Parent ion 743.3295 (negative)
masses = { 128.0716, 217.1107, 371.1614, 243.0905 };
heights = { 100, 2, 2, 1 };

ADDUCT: [2M-H]-
FORMULA: C20H24N2O5
FRAGMENTS: 128.0716 C6H10NO2-
GROUPS: carboxylic acid, amide, benzene ring, piperidine
NAME: 1-(2-{4-[(3,5-dimethyl-1,2-oxazol-4-yl)methoxy]phenyl}acetyl)piperidine-2-carboxylic acid
SMILES: Cc1noc(C)c1COc1ccc(CC(=O)N2CCCCC2C(=O)O)cc1
INSTRUMENT: Bruker timsTOF Pro 2
COLLISION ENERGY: 60 eV
CCS: 265.1
